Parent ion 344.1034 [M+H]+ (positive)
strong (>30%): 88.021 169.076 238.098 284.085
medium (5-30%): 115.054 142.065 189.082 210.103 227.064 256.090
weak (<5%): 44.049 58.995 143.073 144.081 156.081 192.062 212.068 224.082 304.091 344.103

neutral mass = 343.0966
candidate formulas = C15H16F3N3OS (-1.4 ppm), C12H23ClFN3OS2 (+1.8 ppm), C12H23ClNO6P (+2.8 ppm), C10H20ClFN5O3P (-4.4 ppm); 43 CHNOPSFCl formulas within 5 ppm
formula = C15H16F3N3OS
fragments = 284.085 C15H14N3OS+, 169.076 C11H9N2+, 88.021 C3H6NS+
groups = amide; secondary amine; thioether; benzene ring; indole; trifluoromethyl
smiles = O=C(NCCc1c(C(F)(F)F)[nH]c2ccccc12)C1CSCN1
instrument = Orbitrap ID-X, MSn scans merged into one pseudo-MS2
collision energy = merged NCE 15/20/40/60
